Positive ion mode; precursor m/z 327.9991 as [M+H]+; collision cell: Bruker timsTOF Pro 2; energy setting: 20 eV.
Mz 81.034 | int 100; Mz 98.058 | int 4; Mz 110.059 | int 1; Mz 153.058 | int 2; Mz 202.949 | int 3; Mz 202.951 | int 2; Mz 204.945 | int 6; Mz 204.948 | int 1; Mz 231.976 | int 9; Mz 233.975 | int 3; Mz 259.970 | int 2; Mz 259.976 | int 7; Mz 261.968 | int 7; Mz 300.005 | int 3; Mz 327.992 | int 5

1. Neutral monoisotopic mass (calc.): 326.9906
2. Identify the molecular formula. C13H11BrFNO3
3. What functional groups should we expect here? amide, benzene ring, furan, aryl fluoride, aryl bromide
4. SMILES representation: O=C(COc1ccc(Br)cc1F)NCc1ccco1
